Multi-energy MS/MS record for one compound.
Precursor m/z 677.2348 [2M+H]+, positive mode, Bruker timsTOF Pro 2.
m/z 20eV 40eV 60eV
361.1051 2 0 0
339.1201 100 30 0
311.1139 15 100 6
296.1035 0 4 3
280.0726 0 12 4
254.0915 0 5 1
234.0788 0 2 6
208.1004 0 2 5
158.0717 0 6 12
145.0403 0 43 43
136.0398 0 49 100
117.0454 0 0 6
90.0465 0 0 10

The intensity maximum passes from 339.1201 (C16H15N6O3+) at low energy to 136.0398 (C7H6NO2+) at high energy.
FORMULA: C16H14N6O3
SMILES: n1cn(-c2cccc(C(=O)N(C)Cc3cccc([N+](=O)[O-])c3)c2)nn1
